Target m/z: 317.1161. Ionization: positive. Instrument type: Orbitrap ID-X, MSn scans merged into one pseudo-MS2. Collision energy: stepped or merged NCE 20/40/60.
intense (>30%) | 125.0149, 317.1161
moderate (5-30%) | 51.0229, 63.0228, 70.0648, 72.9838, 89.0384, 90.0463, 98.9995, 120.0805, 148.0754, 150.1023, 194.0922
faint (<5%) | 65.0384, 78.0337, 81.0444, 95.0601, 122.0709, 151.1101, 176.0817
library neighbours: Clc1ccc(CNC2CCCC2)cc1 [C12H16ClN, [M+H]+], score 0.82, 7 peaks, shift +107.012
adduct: [M+H]+
candidate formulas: C12H22ClFO6 (-0.2 ppm), C16H17ClN4O (-0.8 ppm), C13H20N2O5S (-1.5 ppm), C12H26FO2PS2 (-2.4 ppm); 30 CHNOPSFCl formulas within 5 ppm
formula: C16H17ClN4O
smiles: O=C(NCc1ccccc1Cl)c1ccc(N2CCCC2)nn1
